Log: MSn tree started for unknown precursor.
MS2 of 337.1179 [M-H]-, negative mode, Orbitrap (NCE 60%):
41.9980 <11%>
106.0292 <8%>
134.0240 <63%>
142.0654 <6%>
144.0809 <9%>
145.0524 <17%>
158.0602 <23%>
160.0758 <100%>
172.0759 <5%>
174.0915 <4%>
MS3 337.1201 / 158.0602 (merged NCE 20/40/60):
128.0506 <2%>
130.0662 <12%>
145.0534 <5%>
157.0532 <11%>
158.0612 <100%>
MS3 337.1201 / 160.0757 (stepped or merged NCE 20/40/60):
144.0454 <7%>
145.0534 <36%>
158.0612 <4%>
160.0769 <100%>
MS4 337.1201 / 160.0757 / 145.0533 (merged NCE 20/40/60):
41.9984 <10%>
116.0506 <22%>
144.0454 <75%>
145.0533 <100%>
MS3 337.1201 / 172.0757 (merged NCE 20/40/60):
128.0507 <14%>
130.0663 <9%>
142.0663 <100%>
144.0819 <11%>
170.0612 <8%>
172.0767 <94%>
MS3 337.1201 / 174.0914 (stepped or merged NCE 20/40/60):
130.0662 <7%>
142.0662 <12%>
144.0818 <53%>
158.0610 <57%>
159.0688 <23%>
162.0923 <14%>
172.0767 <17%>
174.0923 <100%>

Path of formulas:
C19H17N2O4-, minus C9H9NO3 gives C10H8NO-
C19H17N2O4-, minus C9H7NO3 gives C10H10NO-, minus CH3 gives C9H7NO-
C19H17N2O4-, minus C8H7NO3 gives C11H10NO-
C19H17N2O4-, minus C8H5NO3 gives C11H12NO-
FORMULA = C19H18N2O4
SMILES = CC1(C)C(=O)N(CC(=O)Nc2ccc3c(c2)OCO3)c2ccccc21
NAME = N-(2H-1,3-BENZODIOXOL-5-YL)-2-(3,3-DIMETHYL-2-OXO-2,3-DIHYDRO-1H-INDOL-1-YL)ACETAMIDE
